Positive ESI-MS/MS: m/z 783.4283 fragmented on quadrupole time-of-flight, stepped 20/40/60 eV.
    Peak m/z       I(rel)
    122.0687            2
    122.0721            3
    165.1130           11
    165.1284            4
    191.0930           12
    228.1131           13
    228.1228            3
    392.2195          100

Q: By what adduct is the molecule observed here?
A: [2M+H]+
Q: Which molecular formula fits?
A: C21H25N7O
Q: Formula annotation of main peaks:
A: 392.2195 C21H26N7O+, 228.1131 C13H14N3O+, 191.0930 C9H11N4O+, 165.1130 C8H13N4+
Q: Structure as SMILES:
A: c1(C)cccc(-n2ncc(NC(=O)N3CCN(c4cnccn4)CC3)c2CC)c1
